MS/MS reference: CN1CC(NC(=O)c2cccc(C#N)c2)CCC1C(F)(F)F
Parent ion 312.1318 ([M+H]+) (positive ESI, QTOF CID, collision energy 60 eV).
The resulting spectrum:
m/z 166.084/100% "C7H11F3N+";164.069/5% "C7H9F3N+";151.061/4% "C6H8F3N+";138.053/53% "C5H7F3N+";130.041/6%;130.030/8% "C8H4NO+";118.047/2% "C5H6F2N+";116.088/5% "C6H11FN+";112.037/22% "C3H5F3N+";110.022/9% "C3H3F3N+";102.034/32% "C7H4N+";97.089/31% "C6H11N+";96.081/41% "C6H10N+";94.066/3% "C6H8N+";92.031/3% "C3H4F2N+";82.065/34% "C5H8N+";80.049/2% "C5H6N+"
Collision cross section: 172.4
